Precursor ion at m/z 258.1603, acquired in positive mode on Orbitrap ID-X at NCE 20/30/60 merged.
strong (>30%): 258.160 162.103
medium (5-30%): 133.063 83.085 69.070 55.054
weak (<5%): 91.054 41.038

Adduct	[M+H]+
Candidate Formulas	C7H21ClFN7 (-0.3 ppm), C15H19N3O (+0.8 ppm), C12H20FN3O2 (-3.6 ppm)
Formula	C15H19N3O
Precursor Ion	C15H20N3O+
Fragments	162.103 C9H12N3+; 133.063 C7H7N3+; 69.070 C5H9+; 55.054 C4H7+; 41.038 C3H5+
Smiles	CC(C(=O)N1c2ccncc2N2CCC1C2)C1CC1
Name	2-cyclopropyl-1-{1,4,8-triazatricyclo[7.2.1.0,2,7]dodeca-2,4,6-trien-8-yl}propan-1-one
